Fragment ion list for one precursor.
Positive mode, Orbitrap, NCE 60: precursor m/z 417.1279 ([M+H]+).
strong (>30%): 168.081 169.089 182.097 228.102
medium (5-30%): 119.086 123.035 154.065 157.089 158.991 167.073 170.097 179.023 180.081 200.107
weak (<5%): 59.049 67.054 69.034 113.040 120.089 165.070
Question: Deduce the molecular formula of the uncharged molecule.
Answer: C21H21FN2O4S
Question: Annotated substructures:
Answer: carboxylic acid; sulfonamide; benzene ring; indole; aryl fluoride
Question: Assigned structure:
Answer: CN(C1CCc2c(c3ccccc3n2CC(=O)O)C1)S(=O)(=O)c1ccc(F)cc1
